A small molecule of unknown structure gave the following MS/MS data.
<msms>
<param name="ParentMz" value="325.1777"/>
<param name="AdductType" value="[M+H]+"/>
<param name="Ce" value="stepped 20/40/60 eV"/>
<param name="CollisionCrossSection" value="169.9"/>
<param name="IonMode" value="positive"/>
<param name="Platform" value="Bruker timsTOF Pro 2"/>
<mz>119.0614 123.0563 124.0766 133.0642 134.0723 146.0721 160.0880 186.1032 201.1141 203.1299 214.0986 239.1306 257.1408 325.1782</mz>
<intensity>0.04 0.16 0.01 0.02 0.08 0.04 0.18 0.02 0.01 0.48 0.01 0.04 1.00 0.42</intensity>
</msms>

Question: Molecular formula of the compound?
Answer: C17H20N6O
Question: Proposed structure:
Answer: O=C(CCn1cccn1)N1CCN(c2nc3ccccc3[nH]2)CC1
